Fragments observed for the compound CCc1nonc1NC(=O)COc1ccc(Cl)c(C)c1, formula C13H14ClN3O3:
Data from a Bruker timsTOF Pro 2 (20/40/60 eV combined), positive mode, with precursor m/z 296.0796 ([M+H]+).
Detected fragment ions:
m_z = np.array([72.044, 89.039, 91.054, 99.000, 107.049, 109.040, 124.063, 125.016, 125.071, 127.031, 154.061, 155.026, 183.023, 278.070])
intensity = np.array([81, 283, 298, 105, 83, 105, 110, 890, 103, 182, 217, 999, 182, 91])
assignment = ["", "C7H5+", "C7H7+", "C5H4Cl+", "C7H7O+", "", "", "C7H6Cl+", "", "C7H8Cl+", "C6H8N3O2+", "C8H8ClO+", "C9H8ClO2+", "C13H13ClN3O2+"]
Collision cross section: 167.4
